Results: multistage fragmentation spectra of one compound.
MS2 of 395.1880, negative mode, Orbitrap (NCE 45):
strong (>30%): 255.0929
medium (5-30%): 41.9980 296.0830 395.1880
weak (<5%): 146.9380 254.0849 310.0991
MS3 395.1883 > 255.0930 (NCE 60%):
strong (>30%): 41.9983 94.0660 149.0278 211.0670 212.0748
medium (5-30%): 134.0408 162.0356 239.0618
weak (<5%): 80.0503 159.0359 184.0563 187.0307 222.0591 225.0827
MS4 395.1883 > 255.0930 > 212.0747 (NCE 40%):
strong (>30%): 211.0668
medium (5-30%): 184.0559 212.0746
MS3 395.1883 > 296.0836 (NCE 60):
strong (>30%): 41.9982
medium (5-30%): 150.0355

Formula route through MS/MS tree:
C22H24FN4O2- -(C6H13N)-> C16H11FN3O2-
The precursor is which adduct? [M-H]-
Candidate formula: C22H25FN4O2
Suggested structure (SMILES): Cc1[nH]c(C=C2C(=O)Nc3ccc(F)cc32)c(C)c1C(=O)NCCN1CCCC1
Compound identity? Toceranib
